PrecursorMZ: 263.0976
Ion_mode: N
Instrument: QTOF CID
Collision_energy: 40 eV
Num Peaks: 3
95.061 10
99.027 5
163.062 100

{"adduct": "[M-H]-", "neutral_mass": "264.1045", "candidate_formulas": "C12H16N4OS (+1.5 ppm), C10H21N2O2PS (-4.8 ppm), C17H13FN2 (-5.3 ppm), C7H16F4N4S (+6.4 ppm), C14H14F2N2O (-9.6 ppm); 20 CHNOPSFCl formulas within 10 ppm", "formula": "C12H16N4OS", "precursor_ion": "C12H15N4OS-", "rdbe": "7", "smiles": "CCCc1csc(NC(=O)c2cc(C)nn2C)n1"}
